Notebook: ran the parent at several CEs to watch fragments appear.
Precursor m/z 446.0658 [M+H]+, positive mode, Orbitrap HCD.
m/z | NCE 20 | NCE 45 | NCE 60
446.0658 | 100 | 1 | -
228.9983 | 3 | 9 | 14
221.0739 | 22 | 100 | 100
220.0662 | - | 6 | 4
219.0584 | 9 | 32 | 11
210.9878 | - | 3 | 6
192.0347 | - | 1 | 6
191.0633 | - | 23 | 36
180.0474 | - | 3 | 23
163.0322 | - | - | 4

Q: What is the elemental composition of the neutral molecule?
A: C17H15ClF3N5O2S
Q: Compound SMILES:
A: n1(NC(=O)c2nn(C)c(C(F)(F)F)c2Cl)c(C)nc2sc3c(c2c1=O)CCCC3
